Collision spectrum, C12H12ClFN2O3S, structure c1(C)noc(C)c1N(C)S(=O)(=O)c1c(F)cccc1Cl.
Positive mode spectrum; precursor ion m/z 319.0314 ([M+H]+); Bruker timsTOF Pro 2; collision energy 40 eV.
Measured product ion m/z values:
- 30-100%: 144.9858 128.9907 126.0791 125.0717
- 5-30%: 176.9577 156.9975
CCS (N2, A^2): 160.6
